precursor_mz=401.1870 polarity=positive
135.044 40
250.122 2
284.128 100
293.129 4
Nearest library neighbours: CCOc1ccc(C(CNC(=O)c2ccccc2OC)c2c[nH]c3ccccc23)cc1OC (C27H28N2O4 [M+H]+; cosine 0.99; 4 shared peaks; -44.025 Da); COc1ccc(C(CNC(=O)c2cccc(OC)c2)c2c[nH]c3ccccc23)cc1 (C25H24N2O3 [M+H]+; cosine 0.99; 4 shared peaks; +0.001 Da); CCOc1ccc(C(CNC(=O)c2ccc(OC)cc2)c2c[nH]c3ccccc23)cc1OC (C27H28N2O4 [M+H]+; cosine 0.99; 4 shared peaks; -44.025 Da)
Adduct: [M+H]+
Neutral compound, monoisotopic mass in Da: 400.1787
Formulas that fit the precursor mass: C18H24N8OS (+0.9 ppm), C25H24N2O3 (+2.6 ppm), C17H25F5N2O3 (+3.0 ppm); 54 CHNOPSFCl formulas within 5 ppm
What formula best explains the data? C25H24N2O3
What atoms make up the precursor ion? C25H25N2O3+
Annotate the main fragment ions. 293.129 C18H17N2O2+, 284.128 C17H18NO3+, 135.044 C8H7O2+
Structure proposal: COc1ccc(C(CNC(=O)c2ccccc2OC)c2c[nH]c3ccccc23)cc1
Which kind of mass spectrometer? Orbitrap ID-X
Collision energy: 15% (normalized)
